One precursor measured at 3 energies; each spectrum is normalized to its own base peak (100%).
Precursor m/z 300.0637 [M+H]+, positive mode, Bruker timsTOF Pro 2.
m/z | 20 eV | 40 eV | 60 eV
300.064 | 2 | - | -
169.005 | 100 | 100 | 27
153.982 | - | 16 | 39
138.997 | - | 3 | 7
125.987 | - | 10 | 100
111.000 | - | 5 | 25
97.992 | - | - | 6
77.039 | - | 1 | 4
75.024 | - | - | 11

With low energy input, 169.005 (C8H6ClO2+) is the prominent product ion; with high energy input, 125.987 (C6H3ClO+) is.
MS2 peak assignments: 169.005 C8H6ClO2+, 153.982 C7H3ClO2+, 125.987 C6H3ClO+, 111.000 C6H4Cl+, 75.024 C6H3+. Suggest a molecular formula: C13H14ClNO5. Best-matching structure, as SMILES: COc1cccc(Cl)c1C(=O)N1CCOC(C(=O)O)C1. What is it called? 4-(2-chloro-6-methoxybenzoyl)morpholine-2-carboxylic acid.
